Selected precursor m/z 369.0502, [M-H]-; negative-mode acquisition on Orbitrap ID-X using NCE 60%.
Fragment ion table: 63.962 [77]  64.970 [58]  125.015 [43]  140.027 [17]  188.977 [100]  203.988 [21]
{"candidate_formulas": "C16H19ClN2O2S2 (-0.5 ppm), C11H16FN2O9P (-0.7 ppm), C10H11F4N6O3P (+2.3 ppm), C12H17F2N2O5PS (+2.9 ppm); 96 CHNOPSFCl formulas within 5 ppm", "formula": "C16H19ClN2O2S2", "smiles": "Cc1ccc(Cl)cc1S(=O)(=O)NC1CCN(Cc2ccsc2)C1"}
